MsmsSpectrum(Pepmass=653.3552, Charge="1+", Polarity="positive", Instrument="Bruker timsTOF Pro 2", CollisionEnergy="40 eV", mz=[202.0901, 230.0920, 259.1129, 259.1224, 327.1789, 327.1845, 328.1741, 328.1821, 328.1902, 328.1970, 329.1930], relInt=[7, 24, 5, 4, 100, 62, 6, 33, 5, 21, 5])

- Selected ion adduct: [2M+H]+
- Elemental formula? C18H22N4O2
- Formula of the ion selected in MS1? C36H45N8O4+
- Please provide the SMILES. Cc1nc2cc(NC(=O)C3CC(=O)N(C4CCCC4)C3)ccc2[nH]1
